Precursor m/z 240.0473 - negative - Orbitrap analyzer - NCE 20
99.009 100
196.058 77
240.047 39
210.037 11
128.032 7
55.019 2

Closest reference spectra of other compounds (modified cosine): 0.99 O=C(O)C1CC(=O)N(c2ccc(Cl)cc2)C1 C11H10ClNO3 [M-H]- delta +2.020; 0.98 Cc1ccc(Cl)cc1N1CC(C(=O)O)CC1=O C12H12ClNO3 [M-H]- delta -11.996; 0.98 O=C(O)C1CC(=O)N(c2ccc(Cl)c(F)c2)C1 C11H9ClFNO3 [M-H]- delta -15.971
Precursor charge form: [M-H]-
So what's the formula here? C11H9F2NO3
Structural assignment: N1(c2cc(F)cc(F)c2)CC(C(=O)O)CC1=O
